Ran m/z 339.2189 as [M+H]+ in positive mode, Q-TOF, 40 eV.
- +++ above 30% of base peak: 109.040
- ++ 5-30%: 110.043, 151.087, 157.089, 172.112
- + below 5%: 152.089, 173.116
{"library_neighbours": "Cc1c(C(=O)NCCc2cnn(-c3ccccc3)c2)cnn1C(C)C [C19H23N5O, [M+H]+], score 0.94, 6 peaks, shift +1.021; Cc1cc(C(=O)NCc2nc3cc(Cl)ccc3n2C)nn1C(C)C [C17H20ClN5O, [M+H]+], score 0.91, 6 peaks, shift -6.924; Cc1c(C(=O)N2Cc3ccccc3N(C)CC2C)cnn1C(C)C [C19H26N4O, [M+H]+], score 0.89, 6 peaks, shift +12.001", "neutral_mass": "338.2107", "formula": "C20H26N4O", "groups": "amide; benzene ring; indole; pyrazole", "smiles": "Cc1cccc2c(CCNC(=O)c3cnn(C(C)C)c3C)cn(C)c12", "name": "N-[2-(1,7-dimethyl-1H-indol-3-yl)ethyl]-5-methyl-1-(propan-2-yl)-1H-pyrazole-4-carboxamide"}
